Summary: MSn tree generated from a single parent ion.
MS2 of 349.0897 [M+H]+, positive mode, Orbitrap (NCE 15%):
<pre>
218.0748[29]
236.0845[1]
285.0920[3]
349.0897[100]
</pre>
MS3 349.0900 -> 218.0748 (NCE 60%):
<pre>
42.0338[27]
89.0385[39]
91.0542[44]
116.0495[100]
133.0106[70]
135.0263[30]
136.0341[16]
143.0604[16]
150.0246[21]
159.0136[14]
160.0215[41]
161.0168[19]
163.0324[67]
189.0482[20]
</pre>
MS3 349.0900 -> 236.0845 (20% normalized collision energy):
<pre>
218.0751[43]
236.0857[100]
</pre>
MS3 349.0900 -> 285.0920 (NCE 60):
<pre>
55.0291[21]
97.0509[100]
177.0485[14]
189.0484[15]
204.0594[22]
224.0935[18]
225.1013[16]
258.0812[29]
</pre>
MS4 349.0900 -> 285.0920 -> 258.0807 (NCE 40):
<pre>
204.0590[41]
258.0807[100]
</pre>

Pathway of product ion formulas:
C14H17N6OS2+ -(C3H5N3OS)-> C11H12N3S+
C14H17N6OS2+ -(CH4OS)-> C13H13N6S+ -(CHN)-> C12H12N5S+
{"formula": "C14H16N6OS2", "smiles": "C[S+]([O-])c1nncn1Cc1nc(N)c2c3c(sc2n1)CCCC3"}
